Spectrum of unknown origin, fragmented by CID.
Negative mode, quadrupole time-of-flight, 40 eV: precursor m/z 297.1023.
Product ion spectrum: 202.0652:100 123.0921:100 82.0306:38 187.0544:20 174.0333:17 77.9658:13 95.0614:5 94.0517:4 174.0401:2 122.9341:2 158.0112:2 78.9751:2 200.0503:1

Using [M-H]-, the arithmetic 297.1023 + 1.0073 gives 298.1096 Da for M.
Candidate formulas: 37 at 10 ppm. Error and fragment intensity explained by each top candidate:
C10H20FN2O5P +0.6 ppm, 99%
C12H18N4O3S -1.3 ppm, 99%
C9H19FN4O4S -5.1 ppm, 99%
C11H23ClN2O3S -7.4 ppm, 98%
C8H17F2N6O2P -7.7 ppm, 99%
Tie-break: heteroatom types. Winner C12H18N4O3S (-1.3 ppm, RDBE 6); runner-up C10H20FN2O5P needs more element kinds.
Candidate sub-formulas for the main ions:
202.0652 C7H12N3O2S-, loss of C5H5NO
187.0544 C7H11N2O2S-, loss of C5H6N2O
174.0333 C5H8N3O2S-, loss of C7H9NO
123.0921 C7H11N2-, loss of C5H6N2O3S
95.0614 C5H7N2-, loss of C7H10N2O3S
82.0306 C4H4NO-, loss of C8H13N3O2S
77.9658 NO2S-, loss of C12H17N3O
Candidate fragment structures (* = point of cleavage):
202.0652 *NS(=O)(=O)c1c(C)nn(CC)c1C
187.0544 *S(=O)(=O)c1c(C)nn(CC)c1C
174.0333 *NS(=O)(=O)c1c(C)nn(*)c1C
123.0921 *c1c(C)nn(CC)c1C
Answer: C12H18N4O3S, CCn1nc(C)c(S(=O)(=O)NCc2ocnc2C)c1C
